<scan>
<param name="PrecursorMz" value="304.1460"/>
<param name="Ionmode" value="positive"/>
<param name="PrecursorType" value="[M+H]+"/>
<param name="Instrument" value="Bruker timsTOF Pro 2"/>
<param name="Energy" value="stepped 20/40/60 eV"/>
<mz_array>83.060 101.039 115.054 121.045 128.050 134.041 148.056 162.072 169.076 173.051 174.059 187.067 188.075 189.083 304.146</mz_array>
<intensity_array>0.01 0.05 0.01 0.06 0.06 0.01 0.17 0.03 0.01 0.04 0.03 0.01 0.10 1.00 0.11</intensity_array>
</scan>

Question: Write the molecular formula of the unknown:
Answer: C16H18FN3O2
Question: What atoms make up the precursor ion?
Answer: C16H19FN3O2+
Question: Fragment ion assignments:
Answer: 189.083 C11H10FN2+; 188.075 C11H9FN2+; 148.056 C9H7FN+
Question: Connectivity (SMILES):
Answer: Cn1ccnc1C(NC(=O)C1CCCO1)c1ccc(F)cc1
Question: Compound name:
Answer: N-[(4-fluorophenyl)(1-methyl-1H-imidazol-2-yl)methyl]oxolane-2-carboxamide
